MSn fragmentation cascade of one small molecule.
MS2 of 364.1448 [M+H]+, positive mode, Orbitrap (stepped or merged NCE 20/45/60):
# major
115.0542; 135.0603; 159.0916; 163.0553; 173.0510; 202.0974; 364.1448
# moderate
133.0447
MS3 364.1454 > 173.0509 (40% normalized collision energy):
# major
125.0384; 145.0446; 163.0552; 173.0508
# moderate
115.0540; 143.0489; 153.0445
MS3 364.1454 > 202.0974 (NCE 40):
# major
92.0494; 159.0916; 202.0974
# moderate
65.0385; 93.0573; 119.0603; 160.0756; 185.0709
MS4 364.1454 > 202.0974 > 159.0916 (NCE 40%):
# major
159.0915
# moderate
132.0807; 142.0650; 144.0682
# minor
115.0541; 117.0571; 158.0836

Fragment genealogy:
C21H19FN3O2+ -(C10H7FO)-> C11H12N3O+ -(CHNO)-> C10H11N2+
Elemental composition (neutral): C21H18FN3O2
Top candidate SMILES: Cc1ccnc(Oc2ccc(NC(=O)C3CC3c3ccc(F)cc3)cc2)n1
